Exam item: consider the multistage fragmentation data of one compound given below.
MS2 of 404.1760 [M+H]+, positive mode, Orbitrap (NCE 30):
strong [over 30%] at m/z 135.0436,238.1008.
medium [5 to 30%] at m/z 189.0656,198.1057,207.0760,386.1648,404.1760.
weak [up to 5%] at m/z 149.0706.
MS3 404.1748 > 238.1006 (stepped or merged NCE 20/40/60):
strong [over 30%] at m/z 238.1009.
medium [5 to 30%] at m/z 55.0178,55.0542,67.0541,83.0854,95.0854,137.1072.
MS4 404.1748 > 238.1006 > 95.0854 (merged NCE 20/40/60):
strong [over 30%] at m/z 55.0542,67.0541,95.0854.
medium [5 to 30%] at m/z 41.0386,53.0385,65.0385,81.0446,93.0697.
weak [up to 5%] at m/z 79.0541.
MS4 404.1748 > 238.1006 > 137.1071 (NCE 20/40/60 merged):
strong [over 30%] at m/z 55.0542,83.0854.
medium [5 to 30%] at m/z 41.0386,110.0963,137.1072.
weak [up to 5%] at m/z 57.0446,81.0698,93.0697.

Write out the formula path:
C19H26N5O3S+ -(C8H10N2O2)-> C11H16N3OS+
Q: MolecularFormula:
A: C19H25N5O3S
Q: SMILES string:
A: COc1ccc(C(=O)NNC(=O)CSc2nnc(C3CCCCC3)n2C)cc1
